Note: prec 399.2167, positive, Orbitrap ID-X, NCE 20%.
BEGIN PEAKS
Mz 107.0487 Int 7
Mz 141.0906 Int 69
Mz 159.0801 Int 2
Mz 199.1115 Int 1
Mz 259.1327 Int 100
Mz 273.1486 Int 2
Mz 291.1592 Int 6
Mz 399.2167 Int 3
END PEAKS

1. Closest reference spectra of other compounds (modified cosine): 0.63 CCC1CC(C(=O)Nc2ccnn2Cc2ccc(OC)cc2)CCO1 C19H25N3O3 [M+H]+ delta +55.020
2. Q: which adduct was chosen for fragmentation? [M+H]+
3. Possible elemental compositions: C24H30O5 (+0.2 ppm), C19H39ClO2S2 (+3.6 ppm), C19H31ClF4N2 (-4.4 ppm); 37 CHNOPSFCl formulas within 5 ppm
4. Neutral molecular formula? C24H30O5
5. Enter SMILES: COc1ccccc1C1C2=C(CC(C)(C)CC2=O)OC2(O)CC(C)(C)CC(=O)C12
